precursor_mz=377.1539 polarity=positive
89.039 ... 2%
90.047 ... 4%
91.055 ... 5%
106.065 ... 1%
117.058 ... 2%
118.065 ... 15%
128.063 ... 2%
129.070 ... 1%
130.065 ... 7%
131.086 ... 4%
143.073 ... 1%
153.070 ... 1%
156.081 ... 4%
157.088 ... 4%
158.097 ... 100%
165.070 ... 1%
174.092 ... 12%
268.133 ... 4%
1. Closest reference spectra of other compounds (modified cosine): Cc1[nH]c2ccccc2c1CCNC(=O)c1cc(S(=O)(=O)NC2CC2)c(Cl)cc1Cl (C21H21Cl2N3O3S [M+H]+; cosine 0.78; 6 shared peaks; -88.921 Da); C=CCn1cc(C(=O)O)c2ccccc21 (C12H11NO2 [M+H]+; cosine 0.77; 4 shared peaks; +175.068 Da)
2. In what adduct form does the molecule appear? [M+H]+
3. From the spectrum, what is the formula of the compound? C19H24N2O4S
4. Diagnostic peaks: 91.055 = benzyl/tropylium
5. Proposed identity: rac-(3R,4R)-1-{4-[(dimethylamino)methyl]benzenesulfonyl}-4-phenoxypyrrolidin-3-ol
6. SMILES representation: CN(C)Cc1ccc(S(=O)(=O)N2CC(O)C(Oc3ccccc3)C2)cc1
7. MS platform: Bruker timsTOF Pro 2
8. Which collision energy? 60 eV
9. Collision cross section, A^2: 183.1
